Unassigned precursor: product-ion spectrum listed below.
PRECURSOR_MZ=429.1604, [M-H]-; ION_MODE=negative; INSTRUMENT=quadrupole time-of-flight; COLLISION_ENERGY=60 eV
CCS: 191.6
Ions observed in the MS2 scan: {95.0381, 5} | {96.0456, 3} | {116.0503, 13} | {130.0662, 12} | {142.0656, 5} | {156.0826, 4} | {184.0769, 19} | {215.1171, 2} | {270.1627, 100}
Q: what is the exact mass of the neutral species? 430.1675
What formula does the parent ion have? C21H25N4O4S-
Major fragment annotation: 270.1627 C16H20N3O-; 184.0769 C12H10NO-; 156.0826 C11H10N-; 130.0662 C9H8N-; 116.0503 C8H6N-; 96.0456 C5H6NO-
Deduce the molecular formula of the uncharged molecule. C21H26N4O4S
double_bond_equivalents: 11
Functional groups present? amide; sulfonamide; benzene ring; indole; piperazine
Elucidated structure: Cc1noc(C)c1S(=O)(=O)N1CCN(C(=O)CCCc2c[nH]c3ccccc23)CC1
